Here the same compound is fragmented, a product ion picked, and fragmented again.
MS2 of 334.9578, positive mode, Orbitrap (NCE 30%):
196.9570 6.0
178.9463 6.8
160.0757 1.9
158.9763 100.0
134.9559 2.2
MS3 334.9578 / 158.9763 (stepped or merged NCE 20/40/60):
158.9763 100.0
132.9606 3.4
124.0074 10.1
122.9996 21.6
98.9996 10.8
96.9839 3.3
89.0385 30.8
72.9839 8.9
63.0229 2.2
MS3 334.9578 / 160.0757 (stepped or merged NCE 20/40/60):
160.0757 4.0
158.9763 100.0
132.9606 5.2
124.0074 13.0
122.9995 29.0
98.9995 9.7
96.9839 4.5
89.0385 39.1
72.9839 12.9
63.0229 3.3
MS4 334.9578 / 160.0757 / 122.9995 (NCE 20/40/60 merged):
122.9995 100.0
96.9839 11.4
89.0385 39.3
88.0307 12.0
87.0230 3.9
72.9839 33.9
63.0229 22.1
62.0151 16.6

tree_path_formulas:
C12H10Cl3N2OS+, minus C5H5ClN2OS gives C7H5Cl2+
{"adduct": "[M+H]+", "formula": "C12H9Cl3N2OS", "smiles": "O=C(CCl)N=c1sccn1Cc1ccc(Cl)cc1Cl"}
